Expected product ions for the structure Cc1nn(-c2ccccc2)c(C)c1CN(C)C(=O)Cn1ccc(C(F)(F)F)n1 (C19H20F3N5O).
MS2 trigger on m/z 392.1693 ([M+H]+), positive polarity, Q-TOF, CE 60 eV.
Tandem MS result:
strong (>30%): 143.0733 144.0810 185.1078
medium (5-30%): 77.0392 103.0546 115.0548 117.0703 118.0657 127.0548 128.0509 169.0771 170.0844
Ion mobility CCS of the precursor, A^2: 181.2
